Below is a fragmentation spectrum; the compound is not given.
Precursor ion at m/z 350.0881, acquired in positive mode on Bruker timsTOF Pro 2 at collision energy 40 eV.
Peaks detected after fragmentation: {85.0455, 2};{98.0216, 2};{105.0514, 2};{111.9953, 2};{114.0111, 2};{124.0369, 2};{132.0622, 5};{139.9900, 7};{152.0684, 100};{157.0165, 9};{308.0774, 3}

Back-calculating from [M+H]+, 350.0881 - 1.0073 yields a neutral mass of 349.0808 Da.
Elemental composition C14H15ClF3N3O2 (+1.0 ppm, RDBE 7), picked from 96 formulas within 10 ppm.
Which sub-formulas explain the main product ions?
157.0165 C6H6ClN2O+, loss of C8H10F3NO
152.0684 C6H9F3N+, loss of C8H7ClN2O2
139.9900 C6H3ClNO+, loss of C8H13F3N2O
132.0622 C6H8F2N+, loss of C8H8ClFN2O2
Observed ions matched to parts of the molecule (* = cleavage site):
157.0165 *NC(=O)c1ccncc1Cl
152.0684 *C1CCC(C(F)(F)F)N(*)C1
139.9900 *C(=O)c1ccncc1Cl
The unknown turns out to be N-[1-acetyl-6-(trifluoromethyl)piperidin-3-yl]-3-chloropyridine-4-carboxamide; its formula is C14H15ClF3N3O2 and its SMILES is O=C(NC1CCC(C(F)(F)F)N(C(C)=O)C1)c1ccncc1Cl.
